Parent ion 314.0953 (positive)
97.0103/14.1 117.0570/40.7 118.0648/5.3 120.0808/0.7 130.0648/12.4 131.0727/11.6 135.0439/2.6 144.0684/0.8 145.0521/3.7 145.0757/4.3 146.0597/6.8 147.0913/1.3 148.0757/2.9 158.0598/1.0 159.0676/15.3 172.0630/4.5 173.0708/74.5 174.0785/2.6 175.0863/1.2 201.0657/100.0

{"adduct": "[M+H]+", "formula": "C16H15N3O2S", "fragments": "201.0657 C11H9N2O2+; 173.0708 C10H9N2O+; 117.0570 C8H7N+", "smiles": "O=C(NCc1ccnc(-c2ccco2)c1)NCc1cccs1", "instrument": "Orbitrap ID-X", "collision_energy": "NCE 60%"}
